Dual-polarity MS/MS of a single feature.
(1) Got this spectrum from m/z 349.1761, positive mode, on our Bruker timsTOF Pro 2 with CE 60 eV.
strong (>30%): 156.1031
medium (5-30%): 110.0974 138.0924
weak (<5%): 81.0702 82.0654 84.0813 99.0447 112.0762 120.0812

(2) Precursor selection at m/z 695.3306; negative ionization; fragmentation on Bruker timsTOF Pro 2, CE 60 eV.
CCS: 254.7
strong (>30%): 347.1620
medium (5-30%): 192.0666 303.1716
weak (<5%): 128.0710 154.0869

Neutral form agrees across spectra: 348.1688 from 349.1761 as [M+H]+, 348.1689 from 695.3306 as [2M-H]-.
Q: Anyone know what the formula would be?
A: C18H24N2O5
Q: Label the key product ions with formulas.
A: from the [2M-H]- precursor, 347.1620 C18H23N2O5-, 303.1716 C17H23N2O3-, 192.0666 C10H10NO3-, 154.0869 C8H12NO2-
Q: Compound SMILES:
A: CC(C(=O)Nc1ccc2c(c1)OCCCO2)N1CCC(C(=O)O)CC1
